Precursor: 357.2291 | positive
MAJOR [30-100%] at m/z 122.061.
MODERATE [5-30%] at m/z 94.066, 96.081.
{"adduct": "[M+H]+", "candidate_formulas": "C14H34Cl2N6 (-1.1 ppm), C20H28N4O2 (+1.7 ppm), C16H33FO7 (+2.2 ppm); 36 CHNOPSFCl formulas within 10 ppm", "formula": "C20H28N4O2", "fragments": "122.061 C7H8NO+, 96.081 C6H10N+, 94.066 C6H8N+", "rdbe": "9", "smiles": "Cc1ccn(C)c1C(=O)NC1CCC(NC(=O)c2c(C)ccn2C)CC1", "name": "N-[4-(1,3-dimethyl-1H-pyrrole-2-amido)cyclohexyl]-1,3-dimethyl-1H-pyrrole-2-carboxamide", "instrument": "Bruker timsTOF Pro 2", "collision_energy": "40 eV", "ccs": "187.8"}
